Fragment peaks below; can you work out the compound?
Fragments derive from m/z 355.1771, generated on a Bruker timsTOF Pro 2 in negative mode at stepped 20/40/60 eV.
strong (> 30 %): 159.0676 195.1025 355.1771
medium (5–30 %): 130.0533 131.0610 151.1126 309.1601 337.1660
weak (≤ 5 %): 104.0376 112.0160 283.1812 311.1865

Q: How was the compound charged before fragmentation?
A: [M-H]-
Q: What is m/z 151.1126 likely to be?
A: C10H15O-
Q: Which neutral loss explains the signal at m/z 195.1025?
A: C8H8N4
Q: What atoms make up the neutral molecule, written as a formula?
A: C19H24N4O3
Q: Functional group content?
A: carboxylic acid; amide; benzene ring
Q: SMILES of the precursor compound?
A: CC(CC(=O)O)(C(=O)Nc1cccc(-n2ccnn2)c1)C1CCCCC1
